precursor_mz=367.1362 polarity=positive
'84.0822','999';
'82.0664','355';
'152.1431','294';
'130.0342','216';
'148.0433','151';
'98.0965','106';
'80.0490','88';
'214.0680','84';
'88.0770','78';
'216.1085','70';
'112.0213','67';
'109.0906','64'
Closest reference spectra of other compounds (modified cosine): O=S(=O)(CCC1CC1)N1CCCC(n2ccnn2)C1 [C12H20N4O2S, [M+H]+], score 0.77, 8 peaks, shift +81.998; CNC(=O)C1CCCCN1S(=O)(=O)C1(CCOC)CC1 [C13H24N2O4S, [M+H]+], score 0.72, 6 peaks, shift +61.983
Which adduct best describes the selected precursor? [M+H]+
What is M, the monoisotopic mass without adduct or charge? 366.1283
Based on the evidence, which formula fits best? C14H26N2O5S2
Which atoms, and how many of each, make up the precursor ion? C14H27N2O5S2+
Exercise: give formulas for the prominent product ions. 130.0342 C5H8NOS+; 84.0822 C5H10N+; 82.0664 C5H8N+
m/z 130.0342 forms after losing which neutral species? C9H19NO4S
Predicted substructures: sulfonamide, piperidine, morpholine
Candidate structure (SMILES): O=S(=O)(CCC1CC1)N1CCCC(S(=O)(=O)N2CCOCC2)C1
What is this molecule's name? 4-{[1-(2-cyclopropylethanesulfonyl)piperidin-3-yl]sulfonyl}morpholine
Instrument: Bruker timsTOF Pro 2
Which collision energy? 40 eV
Collision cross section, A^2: 189.9
